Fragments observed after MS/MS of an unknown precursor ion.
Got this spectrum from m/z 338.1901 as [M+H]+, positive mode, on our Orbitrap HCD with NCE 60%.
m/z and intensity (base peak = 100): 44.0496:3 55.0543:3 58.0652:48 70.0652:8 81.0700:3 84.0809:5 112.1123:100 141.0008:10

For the [M+H]+ case the neutral comes to 338.1901 - 1.0073 = 337.1828 Da.
We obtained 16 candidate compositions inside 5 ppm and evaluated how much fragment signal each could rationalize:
C17H24F5N -0.2 ppm, 94%
C25H23N -0.7 ppm, 94%
C17H27N3O2S +1.3 ppm, 100%
C25H23N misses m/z 141.0008; C17H27N3O2S gets it as C6H5O2S+.
The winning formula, C17H27N3O2S, shows a +1.3 ppm deviation and RDBE 6.
Given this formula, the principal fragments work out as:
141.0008 C6H5O2S+, loss of C11H23N3
112.1123 C7H14N+, loss of C10H14N2O2S
84.0809 C5H10N+, loss of C12H18N2O2S; tetrahydropyridinium (piperidine type)
70.0652 C4H8N+, loss of C13H20N2O2S
58.0652 C3H8N+, loss of C14H20N2O2S
55.0543 C4H7+, loss of C13H21N3O2S
Substructures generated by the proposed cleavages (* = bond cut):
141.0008 *C(=O)c1sccc1OC
112.1123 *CC1CCCCN1C
70.0652 *CCCN(*)C
58.0652 *CCN(*)C
Pretty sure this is C1CCCN(C)C1CN1CCN(C(=O)c2sccc2OC)CC1 - formula checks out as C17H27N3O2S.
The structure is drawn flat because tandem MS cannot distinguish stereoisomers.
